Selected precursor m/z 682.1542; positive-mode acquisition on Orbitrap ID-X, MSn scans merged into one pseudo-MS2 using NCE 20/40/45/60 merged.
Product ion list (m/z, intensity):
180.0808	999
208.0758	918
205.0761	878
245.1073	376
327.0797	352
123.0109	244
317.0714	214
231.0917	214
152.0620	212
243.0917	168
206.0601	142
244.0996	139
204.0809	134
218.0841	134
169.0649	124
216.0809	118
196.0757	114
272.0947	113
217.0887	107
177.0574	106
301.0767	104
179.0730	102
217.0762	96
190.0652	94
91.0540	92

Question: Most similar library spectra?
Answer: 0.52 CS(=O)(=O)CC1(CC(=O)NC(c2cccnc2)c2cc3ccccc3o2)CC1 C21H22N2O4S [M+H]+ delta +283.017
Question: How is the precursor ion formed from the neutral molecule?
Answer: [M]+
Question: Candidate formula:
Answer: C32H32N3O10S2+
Question: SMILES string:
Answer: Cc1ccc(S(=O)(=O)N(CCCC(=O)ON2C(=O)CCC2=O)C(=O)c2c3ccccc3[n+](CCCS(=O)(=O)O)c3ccccc23)cc1
